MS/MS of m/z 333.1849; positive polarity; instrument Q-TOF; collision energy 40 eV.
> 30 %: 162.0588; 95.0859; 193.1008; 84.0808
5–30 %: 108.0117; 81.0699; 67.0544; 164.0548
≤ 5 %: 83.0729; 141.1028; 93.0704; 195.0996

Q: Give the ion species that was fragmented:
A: [M+H]+
Q: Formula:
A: C15H28N2O4S
Q: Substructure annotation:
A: amide; alcohol; sulfonamide; piperidine
Q: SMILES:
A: CN(C(=O)CC1(O)CCCCC1)C1CCN(S(C)(=O)=O)CC1
Q: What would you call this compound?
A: 2-(1-hydroxycyclohexyl)-N-(1-methanesulfonylpiperidin-4-yl)-N-methylacetamide
